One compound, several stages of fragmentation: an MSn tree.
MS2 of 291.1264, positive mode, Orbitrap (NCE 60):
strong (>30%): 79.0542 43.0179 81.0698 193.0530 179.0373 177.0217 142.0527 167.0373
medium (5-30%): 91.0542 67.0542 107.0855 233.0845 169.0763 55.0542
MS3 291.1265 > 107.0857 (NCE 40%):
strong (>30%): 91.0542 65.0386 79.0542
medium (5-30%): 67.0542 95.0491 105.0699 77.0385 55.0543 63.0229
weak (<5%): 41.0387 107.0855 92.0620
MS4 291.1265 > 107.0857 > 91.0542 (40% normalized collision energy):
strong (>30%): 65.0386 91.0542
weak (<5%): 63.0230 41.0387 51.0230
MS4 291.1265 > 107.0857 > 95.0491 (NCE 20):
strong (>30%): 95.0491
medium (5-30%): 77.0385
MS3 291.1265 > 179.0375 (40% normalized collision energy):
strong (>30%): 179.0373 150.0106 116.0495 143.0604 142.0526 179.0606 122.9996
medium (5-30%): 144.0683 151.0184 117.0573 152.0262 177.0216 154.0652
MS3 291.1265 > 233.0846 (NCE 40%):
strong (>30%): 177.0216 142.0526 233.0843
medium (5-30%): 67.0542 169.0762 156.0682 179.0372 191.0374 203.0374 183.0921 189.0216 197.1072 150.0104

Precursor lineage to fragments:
C16H20ClN2O+ -(C8H9ClN2O)-> C8H11+ -(CH4)-> C7H7+
C16H20ClN2O+ -(C7H12O)-> C9H8ClN2+
C16H20ClN2O+ -(C3H6O)-> C13H14ClN2+
Q: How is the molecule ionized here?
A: [M+H]+
Q: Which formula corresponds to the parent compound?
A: C16H19ClN2O
Q: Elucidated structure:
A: CC1(O)CC2CCC(C1)N2c1ccc(C#N)c(Cl)c1C
